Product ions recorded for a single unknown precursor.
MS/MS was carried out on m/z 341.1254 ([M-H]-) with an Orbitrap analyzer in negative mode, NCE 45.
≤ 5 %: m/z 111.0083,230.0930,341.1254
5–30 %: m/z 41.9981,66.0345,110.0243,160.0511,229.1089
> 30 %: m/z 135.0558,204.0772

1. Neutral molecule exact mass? 342.1328
2. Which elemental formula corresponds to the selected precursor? C17H17N4O4-
3. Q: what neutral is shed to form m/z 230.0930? C5H5NO2
4. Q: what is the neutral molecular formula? C17H18N4O4
5. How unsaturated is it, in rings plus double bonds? 11
6. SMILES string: O=C(c1ccoc1)N1CCN(C(=O)c2cc(=O)[nH]c(C3CC3)n2)CC1
